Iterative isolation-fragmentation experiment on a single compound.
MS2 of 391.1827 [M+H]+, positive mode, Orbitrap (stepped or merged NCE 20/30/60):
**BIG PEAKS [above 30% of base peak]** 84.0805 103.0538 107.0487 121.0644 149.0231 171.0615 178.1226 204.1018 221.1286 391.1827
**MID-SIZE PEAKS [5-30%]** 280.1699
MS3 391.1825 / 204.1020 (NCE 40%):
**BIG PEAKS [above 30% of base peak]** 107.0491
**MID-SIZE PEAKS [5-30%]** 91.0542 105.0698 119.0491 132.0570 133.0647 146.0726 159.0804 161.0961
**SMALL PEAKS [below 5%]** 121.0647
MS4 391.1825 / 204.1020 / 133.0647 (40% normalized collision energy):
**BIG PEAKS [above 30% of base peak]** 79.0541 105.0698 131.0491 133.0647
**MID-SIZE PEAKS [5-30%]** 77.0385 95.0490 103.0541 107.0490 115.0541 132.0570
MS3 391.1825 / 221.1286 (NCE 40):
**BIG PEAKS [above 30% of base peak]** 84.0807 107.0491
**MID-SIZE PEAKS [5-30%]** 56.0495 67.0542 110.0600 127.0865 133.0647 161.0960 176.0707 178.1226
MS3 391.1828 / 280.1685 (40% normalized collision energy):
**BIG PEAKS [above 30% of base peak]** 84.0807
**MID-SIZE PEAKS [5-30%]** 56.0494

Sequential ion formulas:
C21H25F2N2O3+, minus C9H11F2NO gives C12H14NO2+, minus C3H5NO gives C9H9O+
C21H25F2N2O3+, minus C9H8F2O gives C12H17N2O2+
formula: C21H24F2N2O3
smiles: CC(NC(=O)N1CCC(c2ccc(O)cc2)CC1)c1cccc(OC(F)F)c1
name: N-{1-[3-(difluoromethoxy)phenyl]ethyl}-4-(4-hydroxyphenyl)piperidine-1-carboxamide
